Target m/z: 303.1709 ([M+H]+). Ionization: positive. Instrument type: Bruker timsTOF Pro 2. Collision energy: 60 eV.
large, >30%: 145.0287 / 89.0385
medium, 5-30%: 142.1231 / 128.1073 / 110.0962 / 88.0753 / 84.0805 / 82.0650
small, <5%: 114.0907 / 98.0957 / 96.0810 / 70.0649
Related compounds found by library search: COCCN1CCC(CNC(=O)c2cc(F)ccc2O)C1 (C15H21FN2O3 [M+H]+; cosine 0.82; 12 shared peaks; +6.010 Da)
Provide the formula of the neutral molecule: C17H22N2O3
Write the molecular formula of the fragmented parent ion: C17H23N2O3+
What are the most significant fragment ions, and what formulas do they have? 145.0287 C9H5O2+; 142.1231 C8H16NO+; 128.1073 C7H14NO+; 110.0962 C7H12N+; 89.0385 C7H5+; 88.0753 C4H10NO+; 84.0805 C5H10N+; 82.0650 C5H8N+
Unsaturation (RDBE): 8
Top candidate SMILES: COCCN1CCCC1CNC(=O)c1cc2ccccc2o1
